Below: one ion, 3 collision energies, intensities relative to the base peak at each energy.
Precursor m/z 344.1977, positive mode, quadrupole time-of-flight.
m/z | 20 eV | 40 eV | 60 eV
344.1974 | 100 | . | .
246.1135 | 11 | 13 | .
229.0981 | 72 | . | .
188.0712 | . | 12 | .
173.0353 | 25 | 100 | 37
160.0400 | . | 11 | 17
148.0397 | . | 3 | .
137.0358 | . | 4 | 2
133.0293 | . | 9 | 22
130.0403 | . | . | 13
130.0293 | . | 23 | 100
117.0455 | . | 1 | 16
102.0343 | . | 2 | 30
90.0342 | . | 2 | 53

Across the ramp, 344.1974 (C19H26N3O3+) is the base peak at the low end and 130.0293 (C8H4NO+) at the high end.
{"adduct": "[M+H]+", "fragments": "229.0981 C13H13N2O2+; 188.0712 C11H10NO2+; 173.0353 C9H5N2O2+; 130.0293 C8H4NO+; 117.0455 C7H5N2+; 102.0343 C7H4N+; 90.0342 C6H4N+", "formula": "C19H25N3O3", "smiles": "CC1CN(C(=O)c2ccccc2-c2nc(C(C)(C)C)no2)CC(C)O1"}
